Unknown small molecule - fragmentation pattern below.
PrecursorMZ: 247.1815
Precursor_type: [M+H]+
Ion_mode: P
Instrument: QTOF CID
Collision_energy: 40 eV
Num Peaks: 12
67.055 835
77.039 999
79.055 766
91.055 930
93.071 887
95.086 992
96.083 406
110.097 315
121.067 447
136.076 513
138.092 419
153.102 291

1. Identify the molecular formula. C15H22N2O
2. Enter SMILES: C1CCc2onc(CNC(C)C3CC34CC4)c2C1
